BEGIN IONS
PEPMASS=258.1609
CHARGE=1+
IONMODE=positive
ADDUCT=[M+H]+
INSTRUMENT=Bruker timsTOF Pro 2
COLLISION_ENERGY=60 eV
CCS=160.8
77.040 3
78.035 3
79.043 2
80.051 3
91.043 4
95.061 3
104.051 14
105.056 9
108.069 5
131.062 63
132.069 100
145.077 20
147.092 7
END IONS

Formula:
C15H19N3O
In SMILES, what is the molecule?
C1(C(NC(=O)C2CC=CC2)c2nccc(C)n2)CC1
